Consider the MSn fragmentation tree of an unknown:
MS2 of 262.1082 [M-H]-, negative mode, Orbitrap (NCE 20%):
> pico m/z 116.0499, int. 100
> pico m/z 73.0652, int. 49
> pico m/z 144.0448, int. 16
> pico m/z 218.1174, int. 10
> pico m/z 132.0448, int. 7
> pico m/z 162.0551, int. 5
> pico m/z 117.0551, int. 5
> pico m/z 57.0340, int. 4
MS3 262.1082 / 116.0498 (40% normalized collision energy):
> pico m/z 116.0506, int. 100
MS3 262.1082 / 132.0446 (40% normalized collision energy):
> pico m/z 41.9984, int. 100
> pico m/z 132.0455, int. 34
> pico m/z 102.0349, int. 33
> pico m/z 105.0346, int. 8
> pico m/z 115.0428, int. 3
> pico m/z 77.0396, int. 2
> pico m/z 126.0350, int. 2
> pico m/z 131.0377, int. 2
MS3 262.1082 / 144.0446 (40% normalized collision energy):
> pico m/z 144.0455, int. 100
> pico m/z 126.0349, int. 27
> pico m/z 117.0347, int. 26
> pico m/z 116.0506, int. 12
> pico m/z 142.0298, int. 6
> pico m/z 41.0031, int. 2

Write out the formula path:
C14H16NO4-, minus C6H10O4 gives C8H6N-
C14H16NO4-, minus C6H10O3 gives C8H6NO-
C14H16NO4-, minus C5H10O3 gives C9H6NO-
Formula: C14H17NO4
Smiles: OC(=O)C1c2ccccc2CN1C(=O)OC(C)(C)C
